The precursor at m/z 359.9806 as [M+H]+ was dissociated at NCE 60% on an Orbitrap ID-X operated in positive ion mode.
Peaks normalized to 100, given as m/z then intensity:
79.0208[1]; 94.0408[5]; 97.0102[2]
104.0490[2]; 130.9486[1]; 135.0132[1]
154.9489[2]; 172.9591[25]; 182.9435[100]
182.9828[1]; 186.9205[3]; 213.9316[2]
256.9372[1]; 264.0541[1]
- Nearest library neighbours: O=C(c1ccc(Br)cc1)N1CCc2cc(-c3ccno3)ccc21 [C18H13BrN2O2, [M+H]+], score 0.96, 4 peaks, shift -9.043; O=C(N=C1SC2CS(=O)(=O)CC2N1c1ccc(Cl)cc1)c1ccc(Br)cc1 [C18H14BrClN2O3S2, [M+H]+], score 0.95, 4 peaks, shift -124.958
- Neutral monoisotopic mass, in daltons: 358.9728
- From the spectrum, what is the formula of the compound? C15H10BrN3OS
- Major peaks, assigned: 182.9435 C7H4BrO+
- Which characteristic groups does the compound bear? amide, benzene ring, aryl bromide
- Proposed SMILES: O=C(Nc1nc(-c2ccccc2)ns1)c1cccc(Br)c1
